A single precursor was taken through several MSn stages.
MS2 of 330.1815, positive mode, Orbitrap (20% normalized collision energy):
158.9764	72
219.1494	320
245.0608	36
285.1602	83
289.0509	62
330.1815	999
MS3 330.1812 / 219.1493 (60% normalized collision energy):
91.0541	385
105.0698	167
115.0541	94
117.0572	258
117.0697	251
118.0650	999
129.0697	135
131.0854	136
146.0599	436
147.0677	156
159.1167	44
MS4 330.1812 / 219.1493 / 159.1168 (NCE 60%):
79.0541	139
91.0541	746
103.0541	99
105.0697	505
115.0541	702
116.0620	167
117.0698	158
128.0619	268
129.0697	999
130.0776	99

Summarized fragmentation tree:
C18H24N3O3+, minus C5H5NO2 gives C13H19N2O+, minus CH4N2O gives C12H15+
1. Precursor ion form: [M+H]+
2. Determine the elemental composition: C18H23N3O3
3. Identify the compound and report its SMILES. NCCCCCc1cccc2c1CN(C1CCC(=O)NC1=O)C2=O
4. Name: Lenalidomide-C5-NH2
